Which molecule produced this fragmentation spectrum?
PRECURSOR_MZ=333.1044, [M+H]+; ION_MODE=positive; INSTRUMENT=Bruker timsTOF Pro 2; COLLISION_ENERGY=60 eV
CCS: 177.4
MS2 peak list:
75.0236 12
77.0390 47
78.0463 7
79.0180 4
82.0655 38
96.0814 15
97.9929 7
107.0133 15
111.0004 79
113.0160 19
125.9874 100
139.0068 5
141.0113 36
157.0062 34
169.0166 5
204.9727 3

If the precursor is [M+H]+, then M = 333.1044 - 1.0073 = 332.0971 Da.
81 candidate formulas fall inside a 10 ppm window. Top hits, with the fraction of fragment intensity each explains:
C14H19Cl2FN4 +0.1 ppm, 100%
C12H20N4O3S2 -1.7 ppm, 100%
C11H15F2N6O2P +2.7 ppm, 100%
C14H21ClN2O3S +3.0 ppm, 100%
C13H21N2O4PS +3.5 ppm, 100%
Fragment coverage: C14H21ClN2O3S equals C14H19Cl2FN4. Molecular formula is C14H21ClN2O3S (+3.0 ppm, RDBE 5).
Top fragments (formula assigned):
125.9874 C6H3ClO+, loss of C8H19N2O2S
113.0160 C6H6Cl+, loss of C8H16N2O3S
111.0004 C6H4Cl+, loss of C8H18N2O3S
82.0655 C5H8N+, loss of C9H14ClNO3S
77.0390 C6H5+, loss of C8H17ClN2O3S; phenyl
Fragment-to-structure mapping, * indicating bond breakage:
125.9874 *Oc1ccc(*)cc1Cl
113.0160 *c1ccc(*)c(Cl)c1
111.0004 *c1ccc(*)c(Cl)c1
82.0655 *C1CCCN(*)C1
The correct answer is {[1-(3-chloro-4-methoxybenzenesulfonyl)piperidin-3-yl]methyl}(methyl)amine, C14H21ClN2O3S, SMILES CNCC1CCCN(S(=O)(=O)c2ccc(OC)c(Cl)c2)C1.
